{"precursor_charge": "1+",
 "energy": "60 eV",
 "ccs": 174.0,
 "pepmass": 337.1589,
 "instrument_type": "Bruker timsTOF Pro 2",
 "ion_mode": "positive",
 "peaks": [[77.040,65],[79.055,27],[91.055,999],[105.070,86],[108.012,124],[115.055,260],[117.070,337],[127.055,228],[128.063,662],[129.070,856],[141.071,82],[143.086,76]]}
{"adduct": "[M+H]+", "formula": "C17H24N2O3S", "smiles": "CN(C)S(=O)(=O)CC(=O)N1CC2CCCCC21c1ccccc1"}
